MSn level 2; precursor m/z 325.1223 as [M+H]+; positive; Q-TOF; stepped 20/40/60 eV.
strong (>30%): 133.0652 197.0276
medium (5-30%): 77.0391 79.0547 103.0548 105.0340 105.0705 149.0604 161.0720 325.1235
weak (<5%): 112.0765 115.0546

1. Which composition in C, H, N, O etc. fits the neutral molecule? C15H20N2O4S
2. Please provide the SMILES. CC1NC(=O)CCC1NS(=O)(=O)c1ccc2c(c1)CCCO2
